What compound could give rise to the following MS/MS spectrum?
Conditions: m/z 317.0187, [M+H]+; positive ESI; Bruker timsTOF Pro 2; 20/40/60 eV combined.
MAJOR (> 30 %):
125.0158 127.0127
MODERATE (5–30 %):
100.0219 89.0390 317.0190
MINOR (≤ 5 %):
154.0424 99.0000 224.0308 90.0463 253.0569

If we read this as [M+H]+, the neutral should be 317.0187 - 1.0073 = 316.0114 Da.
Taking C12H13ClN2O2S2 from the 95 candidates at 10 ppm (+2.3 ppm error, RDBE 7).
MS2 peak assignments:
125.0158 C7H6Cl+, loss of C5H8N2O2S2; chlorobenzyl
100.0219 C4H6NS+, loss of C8H8ClNO2S
90.0463 C7H6+, loss of C5H8ClN2O2S2
89.0390 C7H5+, loss of C5H9ClN2O2S2
Suggested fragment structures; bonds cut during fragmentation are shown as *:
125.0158 *Cc1ccccc1Cl
100.0219 *Cc1nccs1
90.0463 *Cc1ccccc1*
89.0390 *Cc1ccccc1*
The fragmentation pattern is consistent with O=S(=O)(Cc1ccccc1Cl)NCCc1nccs1, formula C12H13ClN2O2S2.
